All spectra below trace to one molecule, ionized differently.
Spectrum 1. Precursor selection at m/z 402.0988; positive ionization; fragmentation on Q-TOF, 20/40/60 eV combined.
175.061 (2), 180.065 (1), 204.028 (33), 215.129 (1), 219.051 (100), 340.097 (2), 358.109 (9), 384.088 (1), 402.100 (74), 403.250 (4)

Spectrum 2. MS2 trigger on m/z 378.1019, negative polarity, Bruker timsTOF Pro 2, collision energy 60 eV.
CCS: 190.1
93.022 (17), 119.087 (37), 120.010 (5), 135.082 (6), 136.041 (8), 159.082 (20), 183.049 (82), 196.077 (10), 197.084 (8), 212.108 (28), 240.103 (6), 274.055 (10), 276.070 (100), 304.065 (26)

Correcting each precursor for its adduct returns 379.1096 from 402.0988 as [M+Na]+, 379.1092 from 378.1019 as [M-H]-.
1. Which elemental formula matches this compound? C18H21NO6S
2. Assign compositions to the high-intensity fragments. from the [M+Na]+ precursor, 358.109 C17H21NNaO4S+, 219.051 C9H10NNaO4+, 204.028 C8H7NNaO4+
3. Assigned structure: COc1cc(C(=O)O)cc(NS(=O)(=O)c2ccc(C(C)C)cc2)c1OC
